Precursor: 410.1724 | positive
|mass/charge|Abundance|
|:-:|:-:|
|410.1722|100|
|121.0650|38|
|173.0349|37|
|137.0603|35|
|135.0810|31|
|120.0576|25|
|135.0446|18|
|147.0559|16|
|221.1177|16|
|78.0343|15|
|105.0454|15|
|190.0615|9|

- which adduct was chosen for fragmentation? [M+H]+
- Formulas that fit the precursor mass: C22H23N3O5 (+3.3 ppm), C17H29FNO7P (-3.5 ppm), C14H25ClF5N5O (-4.0 ppm), C13H22F3N9OS (+7.6 ppm); 128 CHNOPSFCl formulas within 10 ppm
- Write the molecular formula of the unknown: C22H23N3O5
- Formula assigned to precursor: C22H24N3O5+
- SMILES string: COc1ccc(C(CC(=O)OC(C)C)NC(=O)c2cnc3ccccn3c2=O)cc1
- MS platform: Bruker timsTOF Pro 2
- Which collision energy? 20/40/60 eV combined
- Collision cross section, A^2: 211.7
